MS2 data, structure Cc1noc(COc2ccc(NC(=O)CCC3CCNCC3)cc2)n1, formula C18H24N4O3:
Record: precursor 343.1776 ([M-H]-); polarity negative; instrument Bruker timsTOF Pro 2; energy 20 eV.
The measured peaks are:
{246.138, 100} C14H18N2O2-
{343.176, 7} C18H23N4O3-
{259.144, 5} C15H19N2O2-
{134.025, 5} C7H4NO2-
{247.145, 3} C14H19N2O2-
Ion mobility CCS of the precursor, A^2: 191.4
